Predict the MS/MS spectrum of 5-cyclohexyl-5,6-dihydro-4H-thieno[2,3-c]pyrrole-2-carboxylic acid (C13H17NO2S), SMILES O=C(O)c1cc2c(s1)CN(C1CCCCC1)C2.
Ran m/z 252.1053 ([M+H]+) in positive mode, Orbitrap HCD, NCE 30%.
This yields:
 ProductMz     height      label
--------------------------------
   55.0540          8      C4H7+
   83.0852         12     C6H11+
   98.0962          9    C6H12N+
   99.0261          4     C5H7S+
  111.0260          5     C6H7S+
  143.0158          9   C6H7O2S+
  155.0158        100   C7H7O2S+
  170.0270         14  C7H8NO2S+
  252.1060          5 C13H18NO2S+
